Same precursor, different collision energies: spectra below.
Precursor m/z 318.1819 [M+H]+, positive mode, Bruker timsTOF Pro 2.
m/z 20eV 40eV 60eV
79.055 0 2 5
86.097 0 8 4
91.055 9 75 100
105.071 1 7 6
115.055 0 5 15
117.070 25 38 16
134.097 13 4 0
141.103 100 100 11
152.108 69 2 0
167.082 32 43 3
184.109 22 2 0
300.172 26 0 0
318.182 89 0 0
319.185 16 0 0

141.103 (C7H13N2O+) is most intense at low collision energy but is overtaken by 91.055 (C7H7+) at high collision energy.
{"formula": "C17H23N3O3", "smiles": "CC(C)(C)c1cc(NC(=O)NC(CO)Cc2ccccc2)no1"}
